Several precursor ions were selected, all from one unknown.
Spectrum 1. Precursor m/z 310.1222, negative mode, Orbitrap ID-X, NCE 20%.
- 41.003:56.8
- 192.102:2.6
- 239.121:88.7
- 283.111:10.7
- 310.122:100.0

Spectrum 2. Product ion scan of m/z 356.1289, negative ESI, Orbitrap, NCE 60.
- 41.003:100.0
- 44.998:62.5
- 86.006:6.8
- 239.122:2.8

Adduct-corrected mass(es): 311.1295 from 310.1222 as [M-H]-; 311.1307 from 356.1289 as [M+HCOO]-.
Question: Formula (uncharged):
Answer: C14H21N3O3S
Question: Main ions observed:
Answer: from the [M+HCOO]- precursor, 41.003 C2HO-
Question: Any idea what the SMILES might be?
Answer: O=C(NCC1(N2CCOCC2)CCSCC1)c1ccno1
